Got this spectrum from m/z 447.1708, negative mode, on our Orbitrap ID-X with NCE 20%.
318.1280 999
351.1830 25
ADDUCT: [M-H]-
FORMULA: C21H28N4O5S
FRAGMENTS: 318.1280 C16H20N3O2S-
